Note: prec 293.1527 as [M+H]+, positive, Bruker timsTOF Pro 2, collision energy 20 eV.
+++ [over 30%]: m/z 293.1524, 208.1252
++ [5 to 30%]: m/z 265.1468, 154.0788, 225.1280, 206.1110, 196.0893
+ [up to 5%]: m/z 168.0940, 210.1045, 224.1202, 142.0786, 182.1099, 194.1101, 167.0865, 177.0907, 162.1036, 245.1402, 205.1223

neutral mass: 292.1448
formula: C13H17FN6O
smiles: CCc1ncnc(N2CCC(O)(Cn3ccnn3)C2)c1F
name: 1-(6-ethyl-5-fluoropyrimidin-4-yl)-3-[(1H-1,2,3-triazol-1-yl)methyl]pyrrolidin-3-ol
